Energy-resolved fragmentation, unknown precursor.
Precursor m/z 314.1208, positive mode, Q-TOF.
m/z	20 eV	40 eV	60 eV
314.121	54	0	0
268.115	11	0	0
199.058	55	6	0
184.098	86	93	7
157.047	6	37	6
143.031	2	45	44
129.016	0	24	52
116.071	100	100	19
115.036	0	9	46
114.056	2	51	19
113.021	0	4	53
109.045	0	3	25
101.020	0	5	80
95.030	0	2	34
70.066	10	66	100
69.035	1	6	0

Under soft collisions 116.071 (C5H10NO2+) leads; under hard collisions 70.066 (C4H8N+) leads.
1. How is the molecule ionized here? [M+H]+
2. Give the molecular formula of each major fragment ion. 268.115 C14H16F2NO2+; 199.058 C10H9F2O2+; 157.047 C8H7F2O+; 143.031 C7H5F2O+; 129.016 C6H3F2O+; 116.071 C5H10NO2+; 115.036 C6H5F2+; 114.056 C5H8NO2+
3. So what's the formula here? C15H17F2NO4
4. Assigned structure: c1cc(OCCCC(=O)N2CCCC2C(=O)O)c(F)cc1F
